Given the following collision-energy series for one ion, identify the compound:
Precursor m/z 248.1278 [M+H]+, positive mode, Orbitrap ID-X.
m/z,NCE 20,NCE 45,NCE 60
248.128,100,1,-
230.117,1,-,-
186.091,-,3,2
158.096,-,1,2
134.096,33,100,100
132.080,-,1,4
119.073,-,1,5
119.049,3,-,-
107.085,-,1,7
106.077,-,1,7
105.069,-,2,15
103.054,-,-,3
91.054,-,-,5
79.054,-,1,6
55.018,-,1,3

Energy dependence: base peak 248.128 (C14H18NO3+) at low CE -> 134.096 (C9H12N+) at high CE.
1. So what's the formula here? C14H17NO3
2. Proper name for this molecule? 1-(3,4-dimethylphenyl)-6-oxopiperidine-3-carboxylic acid
3. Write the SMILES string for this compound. Cc1ccc(N2CC(C(=O)O)CCC2=O)cc1C
